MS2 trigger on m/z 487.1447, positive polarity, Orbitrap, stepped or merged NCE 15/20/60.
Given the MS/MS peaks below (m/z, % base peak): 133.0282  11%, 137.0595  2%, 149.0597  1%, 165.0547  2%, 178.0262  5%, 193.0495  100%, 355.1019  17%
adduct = [M+H]+
candidate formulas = C21H26O13 (+0.2 ppm), C15H33ClFN2O8PS (+1.3 ppm), C18H18F4N8O4 (-2.7 ppm); 209 CHNOPSFCl formulas within 5 ppm
formula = C21H26O13
fragments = 355.1019 C16H19O9+, 193.0495 C10H9O4+, 178.0262 C9H6O4+, 133.0282 C8H5O2+
rdbe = 9
class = Coumarins and derivatives
smiles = C1(O)COC(OCC2OC(Oc3cc4oc(=O)ccc4cc3OC)C(O)C(O)C2O)C(O)C1O
name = Fabiatrin
main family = Asteraceae
